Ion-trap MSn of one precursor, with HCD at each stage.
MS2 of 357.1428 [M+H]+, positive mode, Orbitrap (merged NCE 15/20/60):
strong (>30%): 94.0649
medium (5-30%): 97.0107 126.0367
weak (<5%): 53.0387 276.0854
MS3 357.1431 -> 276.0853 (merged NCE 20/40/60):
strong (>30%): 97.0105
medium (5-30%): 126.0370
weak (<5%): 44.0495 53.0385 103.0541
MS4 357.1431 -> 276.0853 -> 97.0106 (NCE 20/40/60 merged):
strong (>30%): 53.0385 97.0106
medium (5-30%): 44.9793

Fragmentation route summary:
C20H22FN2OS+ -(C5H7N)-> C15H15FNOS+ -(C10H10FNO)-> C5H5S+
Formula: C20H21FN2OS
Smiles: Cn1cccc1CN(Cc1cccs1)C(=O)CCc1ccccc1F
